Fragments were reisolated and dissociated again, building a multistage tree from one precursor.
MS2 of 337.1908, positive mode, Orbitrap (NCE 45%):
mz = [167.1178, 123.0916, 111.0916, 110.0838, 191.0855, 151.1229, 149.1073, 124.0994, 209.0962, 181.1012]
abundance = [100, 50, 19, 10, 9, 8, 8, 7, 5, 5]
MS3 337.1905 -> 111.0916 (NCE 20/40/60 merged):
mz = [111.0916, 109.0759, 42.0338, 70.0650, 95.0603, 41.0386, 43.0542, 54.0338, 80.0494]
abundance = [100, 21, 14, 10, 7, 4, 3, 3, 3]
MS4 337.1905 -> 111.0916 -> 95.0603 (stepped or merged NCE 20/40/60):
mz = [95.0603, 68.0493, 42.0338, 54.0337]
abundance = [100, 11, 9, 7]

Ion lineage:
C21H25N2O2+ -(C15H14O2)-> C6H11N2+ -(CH4)-> C5H7N2+
1. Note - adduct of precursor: [M+H]+
2. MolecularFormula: C21H24N2O2
3. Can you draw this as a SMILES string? Cc1nn(CC(O)COc2ccc(-c3ccccc3)cc2)c(C)c1C
